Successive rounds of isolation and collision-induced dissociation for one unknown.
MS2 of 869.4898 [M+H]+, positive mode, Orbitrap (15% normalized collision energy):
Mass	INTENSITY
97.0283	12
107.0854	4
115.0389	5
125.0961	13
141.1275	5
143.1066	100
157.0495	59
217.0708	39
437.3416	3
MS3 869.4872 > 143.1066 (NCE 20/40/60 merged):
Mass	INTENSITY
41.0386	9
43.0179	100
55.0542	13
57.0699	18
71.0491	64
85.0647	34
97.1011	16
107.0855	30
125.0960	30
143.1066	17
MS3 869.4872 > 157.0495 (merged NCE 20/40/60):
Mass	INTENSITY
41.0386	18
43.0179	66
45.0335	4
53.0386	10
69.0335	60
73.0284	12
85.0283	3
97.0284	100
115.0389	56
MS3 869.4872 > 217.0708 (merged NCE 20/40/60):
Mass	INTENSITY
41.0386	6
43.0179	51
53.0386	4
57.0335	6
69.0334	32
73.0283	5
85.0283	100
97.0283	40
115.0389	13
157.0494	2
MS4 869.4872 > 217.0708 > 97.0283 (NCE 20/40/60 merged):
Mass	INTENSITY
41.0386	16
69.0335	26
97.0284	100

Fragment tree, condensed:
C45H73O16+ -(C37H58O14)-> C8H15O2+
C45H73O16+ -(C38H64O12)-> C7H9O4+
C45H73O16+ -(C36H60O10)-> C9H13O6+ -(C4H8O4)-> C5H5O2+
FORMULA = C45H72O16
NAME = Astragaloside I
SMILES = CC(=O)OC1C(O)COC(OC2CCC34CC35CCC3(C)C(C6(C)CCC(C(C)(C)O)O6)C(O)CC3(C)C5CC(OC3OC(CO)C(O)C(O)C3O)C4C2(C)C)C1OC(C)=O
MAIN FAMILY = Fabaceae
